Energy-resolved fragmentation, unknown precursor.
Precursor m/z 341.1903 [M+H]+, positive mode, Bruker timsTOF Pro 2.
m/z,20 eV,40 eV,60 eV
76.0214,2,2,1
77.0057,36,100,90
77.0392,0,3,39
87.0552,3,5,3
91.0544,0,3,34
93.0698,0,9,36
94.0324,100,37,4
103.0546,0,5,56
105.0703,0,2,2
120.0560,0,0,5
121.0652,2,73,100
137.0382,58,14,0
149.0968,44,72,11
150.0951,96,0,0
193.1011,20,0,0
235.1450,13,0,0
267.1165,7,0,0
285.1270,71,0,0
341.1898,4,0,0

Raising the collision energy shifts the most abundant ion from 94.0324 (C2H8NOS+) to 121.0652 (C8H9O+).
Formula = C17H28N2O3S
Smiles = CCOc1cccc(C(C)NC(=O)NCCS(=O)C(C)(C)C)c1
